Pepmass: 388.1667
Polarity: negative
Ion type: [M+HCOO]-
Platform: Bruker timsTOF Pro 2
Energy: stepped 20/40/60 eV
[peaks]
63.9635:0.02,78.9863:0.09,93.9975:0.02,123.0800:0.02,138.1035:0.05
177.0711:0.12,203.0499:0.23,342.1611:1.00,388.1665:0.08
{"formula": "C14H25N5O3S", "smiles": "CC(C)c1nn(C)cc1NC(=O)NC1CCN(S(C)(=O)=O)CC1"}
